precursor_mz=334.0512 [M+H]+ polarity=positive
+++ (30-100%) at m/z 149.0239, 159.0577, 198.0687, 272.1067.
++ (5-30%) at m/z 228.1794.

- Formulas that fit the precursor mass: C13H16ClNO5S (+0.5 ppm), C11H18ClF2NO2S2 (+1.1 ppm), C9H6F3N7O4 (+1.8 ppm), C10H15F3NO4PS (+8.3 ppm); 92 CHNOPSFCl formulas within 10 ppm
- what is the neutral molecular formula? C13H16ClNO5S
- functional_groups: carboxylic acid, alcohol, sulfonamide, benzene ring, piperidine, aryl chloride
- Putative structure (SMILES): CC1CCC(O)CN1S(=O)(=O)c1ccc(C(=O)O)c(Cl)c1
- State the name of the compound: rac-2-chloro-4-{[(2R,5R)-5-hydroxy-2-methylpiperidin-1-yl]sulfonyl}benzoic acid
- MS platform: Bruker timsTOF Pro 2
- Energy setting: 20/40 eV combined
- Collision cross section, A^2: 194.9
